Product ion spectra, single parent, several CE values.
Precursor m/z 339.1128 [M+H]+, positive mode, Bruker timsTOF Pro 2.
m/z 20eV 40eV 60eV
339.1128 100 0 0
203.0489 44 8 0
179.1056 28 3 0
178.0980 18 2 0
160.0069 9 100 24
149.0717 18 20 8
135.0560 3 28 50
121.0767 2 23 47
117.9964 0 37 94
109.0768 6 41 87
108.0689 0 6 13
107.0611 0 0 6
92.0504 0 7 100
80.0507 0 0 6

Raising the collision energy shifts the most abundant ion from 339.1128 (C14H19N4O4S+) to 92.0504 (C6H6N+).
fragments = 203.0489 C7H11N2O3S+, 178.0980 C9H12N3O+, 160.0069 C5H6NO3S+, 149.0717 C8H9N2O+, 135.0560 C7H7N2O+, 121.0767 C7H9N2+, 117.9964 C3H4NO2S+, 109.0768 C6H9N2+
formula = C14H18N4O4S
smiles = c1(C)noc(C)c1S(=O)(=O)N(C)CC(=O)Nc1ccc(C)cn1
